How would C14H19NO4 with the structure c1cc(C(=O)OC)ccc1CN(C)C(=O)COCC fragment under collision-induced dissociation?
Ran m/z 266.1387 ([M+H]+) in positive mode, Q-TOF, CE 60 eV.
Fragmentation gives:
peaks <- data.frame(mz = c(121.0653, 90.0467, 91.0543, 77.0385, 78.0464, 89.0386, 118.0421, 106.0416, 149.0598, 65.0387, 105.0334),
  intensity = c(100, 43, 38, 35, 32, 20, 14, 9, 3, 2, 2),
  ann = c("C8H9O+", "C7H6+", "C7H7+", "C6H5+", "C6H6+", "C7H5+", "C8H6O+", "C7H6O+", "C9H9O2+", NA, "C7H5O+"))
Ion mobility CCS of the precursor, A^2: 165.8
